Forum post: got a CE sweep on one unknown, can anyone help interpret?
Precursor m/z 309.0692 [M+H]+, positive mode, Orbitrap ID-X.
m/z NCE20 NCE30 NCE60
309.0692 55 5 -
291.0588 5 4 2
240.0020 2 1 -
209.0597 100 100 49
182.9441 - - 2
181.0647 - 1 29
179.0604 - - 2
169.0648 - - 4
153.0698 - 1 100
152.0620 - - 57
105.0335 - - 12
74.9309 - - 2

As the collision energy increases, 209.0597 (C14H9O2+) gives way to 153.0698 (C12H9+) as the dominant ion.
Q: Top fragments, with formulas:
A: 209.0597 C14H9O2+, 181.0647 C13H9O+, 153.0698 C12H9+, 152.0620 C12H8+, 105.0335 C7H5O+
Q: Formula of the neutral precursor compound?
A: C17H12N2O2S
Q: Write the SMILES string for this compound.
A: O=C(Nc1nccs1)c1ccc(C(=O)c2ccccc2)cc1
Q: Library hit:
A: 4-benzoyl-N-(1,3-thiazol-2-yl)benzamide
